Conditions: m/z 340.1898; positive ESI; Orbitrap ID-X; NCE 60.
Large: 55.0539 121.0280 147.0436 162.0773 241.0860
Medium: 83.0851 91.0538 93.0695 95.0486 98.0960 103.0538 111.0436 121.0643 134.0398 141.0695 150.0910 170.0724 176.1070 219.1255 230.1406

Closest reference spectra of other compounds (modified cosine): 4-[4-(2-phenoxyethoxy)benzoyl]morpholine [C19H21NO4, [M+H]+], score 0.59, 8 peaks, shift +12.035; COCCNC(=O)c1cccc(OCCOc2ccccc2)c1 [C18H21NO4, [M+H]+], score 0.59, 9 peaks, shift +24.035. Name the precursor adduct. [M+H]+. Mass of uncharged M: 339.1834. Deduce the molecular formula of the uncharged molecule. C21H25NO3. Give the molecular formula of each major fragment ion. 241.0860 C15H13O3+; 147.0436 C9H7O2+; 121.0280 C7H5O2+; 91.0538 C7H7+; 55.0539 C4H7+. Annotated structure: CC1CCN(C(=O)c2cccc(OCCOc3ccccc3)c2)CC1.
